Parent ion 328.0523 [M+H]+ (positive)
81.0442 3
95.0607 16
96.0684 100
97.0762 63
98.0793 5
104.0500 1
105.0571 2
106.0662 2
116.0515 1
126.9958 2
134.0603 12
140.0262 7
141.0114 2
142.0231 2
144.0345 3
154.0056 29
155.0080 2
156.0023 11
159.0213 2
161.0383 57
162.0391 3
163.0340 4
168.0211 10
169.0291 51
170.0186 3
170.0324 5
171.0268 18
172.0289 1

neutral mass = 327.0444
candidate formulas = C8H17ClF3N3OS2 (-1.0 ppm), C13H14ClN3O3S (+1.8 ppm), C15H15Cl2NO3 (+6.5 ppm); 93 CHNOPSFCl formulas within 10 ppm
formula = C13H14ClN3O3S
smiles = Cc1n[nH]c(C)c1S(=O)(=O)N1CCOc2ccc(Cl)cc21
instrument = Bruker timsTOF Pro 2
collision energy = 40 eV
ccs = 170.1
